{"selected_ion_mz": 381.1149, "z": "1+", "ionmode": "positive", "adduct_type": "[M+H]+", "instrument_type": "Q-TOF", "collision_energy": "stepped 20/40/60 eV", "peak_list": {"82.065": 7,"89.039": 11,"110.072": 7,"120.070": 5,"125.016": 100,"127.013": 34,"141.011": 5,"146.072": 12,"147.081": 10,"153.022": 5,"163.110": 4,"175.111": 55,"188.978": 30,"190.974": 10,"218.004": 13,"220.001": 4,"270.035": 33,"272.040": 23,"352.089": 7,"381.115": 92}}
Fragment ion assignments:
270.035 C12H13ClNO2S+; 218.004 C8H9ClNO2S+; 188.978 C7H6ClO2S+; 146.072 C8H8N3+; 125.016 C7H6Cl+
Diagnostic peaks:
125.016 = chlorobenzyl
Formula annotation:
C17H21ClN4O2S
Rings/DBs:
9
Please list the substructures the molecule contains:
secondary amine, sulfonamide, benzene ring, piperidine, pyrazole, aryl chloride
Annotation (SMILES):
Cc1cccc(Cl)c1S(=O)(=O)N1CCC(n2ncc3c2CNC3)CC1
